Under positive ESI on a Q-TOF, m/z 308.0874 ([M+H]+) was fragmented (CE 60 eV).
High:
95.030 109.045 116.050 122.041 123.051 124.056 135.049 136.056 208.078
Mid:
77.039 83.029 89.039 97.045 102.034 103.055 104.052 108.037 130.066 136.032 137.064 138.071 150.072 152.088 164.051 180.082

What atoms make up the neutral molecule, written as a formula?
C14H14FN3O2S
Putative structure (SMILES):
O=C(Nc1nccs1)c1ccc(N2CCOCC2)c(F)c1
